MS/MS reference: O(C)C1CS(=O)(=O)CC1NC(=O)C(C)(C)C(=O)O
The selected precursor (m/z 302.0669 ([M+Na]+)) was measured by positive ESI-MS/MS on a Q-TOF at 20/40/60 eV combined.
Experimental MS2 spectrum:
big peaks (over 30%): [188.037 [C7H10NO3S+]; 258.080]
mid-size peaks (5 to 30%): [168.956]
small peaks (up to 5%): [171.006; 190.041; 260.069]
Collision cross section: 162.0
